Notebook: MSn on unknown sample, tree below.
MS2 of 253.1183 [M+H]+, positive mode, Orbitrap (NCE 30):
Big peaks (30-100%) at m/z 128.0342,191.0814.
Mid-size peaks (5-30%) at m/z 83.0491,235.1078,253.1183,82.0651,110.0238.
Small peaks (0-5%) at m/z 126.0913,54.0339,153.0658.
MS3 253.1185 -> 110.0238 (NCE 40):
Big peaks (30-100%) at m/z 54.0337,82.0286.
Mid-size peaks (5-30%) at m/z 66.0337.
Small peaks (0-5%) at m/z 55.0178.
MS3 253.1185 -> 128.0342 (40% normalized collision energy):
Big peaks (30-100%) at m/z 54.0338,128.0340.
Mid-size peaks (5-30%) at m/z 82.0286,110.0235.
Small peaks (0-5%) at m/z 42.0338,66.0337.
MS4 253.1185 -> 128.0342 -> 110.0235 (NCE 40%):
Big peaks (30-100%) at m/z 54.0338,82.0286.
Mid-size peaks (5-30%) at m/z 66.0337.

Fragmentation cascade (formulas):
C12H17N2O4+ -(C7H13NO2)-> C5H4NO2+
Question: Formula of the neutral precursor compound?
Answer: C12H16N2O4
Question: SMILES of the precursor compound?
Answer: Cc1nc(C(=O)N2CCC(CC(=O)O)CC2)co1
